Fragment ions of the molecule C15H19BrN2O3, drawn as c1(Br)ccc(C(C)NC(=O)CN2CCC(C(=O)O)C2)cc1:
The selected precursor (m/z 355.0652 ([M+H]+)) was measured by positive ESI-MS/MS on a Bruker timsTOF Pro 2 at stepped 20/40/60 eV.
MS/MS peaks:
m/z (Th)	Intensity	annotation
78.0470	6	C6H6+
103.0545	7	C8H7+
104.0625	48	C8H8+
110.0605	10	C6H8NO+
128.0709	100	C6H10NO2+
138.0551	3	C7H8NO2+
173.0925	25	C7H13N2O3+
182.9805	55	C8H8Br+
355.0656	30	C15H20BrN2O3+
Collision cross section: 182.4
